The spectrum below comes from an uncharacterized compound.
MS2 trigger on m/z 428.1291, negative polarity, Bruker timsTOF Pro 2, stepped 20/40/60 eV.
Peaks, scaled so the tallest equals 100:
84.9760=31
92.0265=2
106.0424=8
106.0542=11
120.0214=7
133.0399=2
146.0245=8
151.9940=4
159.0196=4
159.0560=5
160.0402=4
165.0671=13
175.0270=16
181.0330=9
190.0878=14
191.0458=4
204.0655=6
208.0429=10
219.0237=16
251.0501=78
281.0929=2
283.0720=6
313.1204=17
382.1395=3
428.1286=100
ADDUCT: [M-H]-
NEUTRAL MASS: 429.1358
FRAGMENTS: 190.0878 C11H12NO2-, 165.0671 C8H9N2O2-, 84.9760 C3HOS-
FORMULA: C21H23N3O5S
SMILES: CCOc1ccc(C(=O)N2CSCC2C(=O)Nc2ccc(NC(=O)OC)cc2)cc1
